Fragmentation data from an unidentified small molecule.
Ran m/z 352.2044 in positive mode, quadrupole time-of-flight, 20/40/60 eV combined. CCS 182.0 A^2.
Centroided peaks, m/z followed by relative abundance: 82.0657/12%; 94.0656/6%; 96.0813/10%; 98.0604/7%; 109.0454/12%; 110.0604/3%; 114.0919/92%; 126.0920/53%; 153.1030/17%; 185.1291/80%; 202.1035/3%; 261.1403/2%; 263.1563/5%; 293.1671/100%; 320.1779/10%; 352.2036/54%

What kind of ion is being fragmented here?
[M+H]+
Anyone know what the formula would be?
C18H26FN3O3
Structure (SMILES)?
C(OC)C1(C(=O)NC)CCCN1CC(=O)N(C)Cc1ccccc1F
